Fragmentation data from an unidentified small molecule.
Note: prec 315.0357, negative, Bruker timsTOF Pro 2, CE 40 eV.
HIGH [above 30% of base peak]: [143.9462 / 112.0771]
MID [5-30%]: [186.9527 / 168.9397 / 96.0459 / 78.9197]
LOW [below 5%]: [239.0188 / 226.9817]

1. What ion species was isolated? [M-H]-
2. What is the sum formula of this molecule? C12H17BrN2O3
3. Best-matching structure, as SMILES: COC(=O)CCC(C)(C)NC(=O)c1cc(Br)c[nH]1
